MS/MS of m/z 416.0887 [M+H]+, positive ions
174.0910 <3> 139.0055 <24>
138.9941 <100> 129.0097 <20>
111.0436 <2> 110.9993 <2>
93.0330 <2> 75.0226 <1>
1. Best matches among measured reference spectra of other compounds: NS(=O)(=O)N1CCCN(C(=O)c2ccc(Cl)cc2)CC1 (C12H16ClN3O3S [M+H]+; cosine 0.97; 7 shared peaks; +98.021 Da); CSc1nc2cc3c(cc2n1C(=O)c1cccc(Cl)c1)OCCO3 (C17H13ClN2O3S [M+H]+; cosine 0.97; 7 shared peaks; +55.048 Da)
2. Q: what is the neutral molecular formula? C21H18ClNO6
3. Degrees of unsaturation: 13
4. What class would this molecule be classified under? Indoles and derivatives / Benzoylindoles
5. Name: acemetacin
6. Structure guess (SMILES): COc1ccc2c(c1)c(CC(=O)OCC(=O)O)c(C)n2C(=O)c1ccc(Cl)cc1
7. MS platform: Orbitrap ID-X
8. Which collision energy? NCE 60
